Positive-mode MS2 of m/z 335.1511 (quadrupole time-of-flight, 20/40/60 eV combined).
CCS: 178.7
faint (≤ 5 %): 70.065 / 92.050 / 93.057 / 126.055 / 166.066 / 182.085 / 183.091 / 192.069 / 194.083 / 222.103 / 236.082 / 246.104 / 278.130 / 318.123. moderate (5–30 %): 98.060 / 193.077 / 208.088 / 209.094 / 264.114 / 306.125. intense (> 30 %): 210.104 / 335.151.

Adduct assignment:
[M+H]+
Empirical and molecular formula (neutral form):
C19H18N4O2
Assigned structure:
C1CC(=O)NCC1C(=O)Nc1ccc(-n2ncc3ccccc32)cc1
